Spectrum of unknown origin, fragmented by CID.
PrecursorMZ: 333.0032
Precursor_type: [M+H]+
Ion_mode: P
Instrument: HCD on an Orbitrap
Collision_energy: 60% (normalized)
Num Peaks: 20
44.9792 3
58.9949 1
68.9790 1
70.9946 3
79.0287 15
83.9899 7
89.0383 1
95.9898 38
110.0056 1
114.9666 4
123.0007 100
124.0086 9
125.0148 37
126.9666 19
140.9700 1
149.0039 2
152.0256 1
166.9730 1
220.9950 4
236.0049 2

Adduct [M+H]+ -> M = 333.0032 - 1.0073 = 331.9959 Da
My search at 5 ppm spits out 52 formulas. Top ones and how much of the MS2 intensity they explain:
C14H9ClN4S2 +0.6 ppm, 100%
C9H6F2N6O2S2 -0.7 ppm, 100%
C12H5FN6OS2 +2.7 ppm, 100%
Fragment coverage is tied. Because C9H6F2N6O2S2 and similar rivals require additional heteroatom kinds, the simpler C14H9ClN4S2 is chosen (+0.6 ppm; RDBE 12).
Which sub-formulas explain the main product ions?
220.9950 C8H5N4S2+, loss of C6H5Cl
125.0148 C7H6Cl+, loss of C7H4N4S2; chlorobenzyl
Each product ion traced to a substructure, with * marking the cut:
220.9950 *Cc1nnc2sc(-c3cccs3)nn12
125.0148 *Cc1ccc(Cl)cc1
The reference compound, Clc1ccc(Cc2nnc3sc(-c4cccs4)nn23)cc1, has the formula C14H9ClN4S2.
